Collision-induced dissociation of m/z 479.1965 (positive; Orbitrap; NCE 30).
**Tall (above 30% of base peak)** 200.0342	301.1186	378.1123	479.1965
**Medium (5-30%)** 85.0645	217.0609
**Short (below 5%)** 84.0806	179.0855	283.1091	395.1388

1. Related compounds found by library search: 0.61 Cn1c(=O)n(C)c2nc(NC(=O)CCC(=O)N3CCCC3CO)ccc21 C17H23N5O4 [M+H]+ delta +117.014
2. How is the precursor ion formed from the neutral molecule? [M+H]+
3. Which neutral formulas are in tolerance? C30H26N2O4 (-0.1 ppm), C21H25F3N8S (+3.6 ppm), C20H32F6N2S2 (-3.9 ppm); 140 CHNOPSFCl formulas within 5 ppm
4. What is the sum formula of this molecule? C30H26N2O4
5. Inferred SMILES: c1ccc(N2C(=O)C3C4c5ccccc5C(c5ccccc54)C3C2=O)cc1C(=O)NCC1CCCO1
